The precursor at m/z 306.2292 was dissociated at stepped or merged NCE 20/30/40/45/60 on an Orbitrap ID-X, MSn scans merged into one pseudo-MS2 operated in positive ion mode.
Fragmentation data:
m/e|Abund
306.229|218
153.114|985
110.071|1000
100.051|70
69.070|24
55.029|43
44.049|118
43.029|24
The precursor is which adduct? [M+H]+
Predicted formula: C16H27N5O
Annotation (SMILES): CN(Cc1nnc2n1CCC2)C(=O)NC1CCCCCCC1
